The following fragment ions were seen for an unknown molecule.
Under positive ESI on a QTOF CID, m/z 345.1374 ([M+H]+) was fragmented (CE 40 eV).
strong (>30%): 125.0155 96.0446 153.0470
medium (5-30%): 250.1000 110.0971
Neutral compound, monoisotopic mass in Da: 344.1292
State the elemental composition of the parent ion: C19H22ClN2O2+
m/z 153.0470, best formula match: C9H10Cl+
For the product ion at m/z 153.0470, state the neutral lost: C10H12N2O2
State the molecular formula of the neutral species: C19H21ClN2O2
Functional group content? amide; benzene ring; pyridine; pyrrolidine; aryl chloride
2D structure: c1(C(C)(C)C(=O)N2CCC(Oc3cccnc3)C2)ccccc1Cl
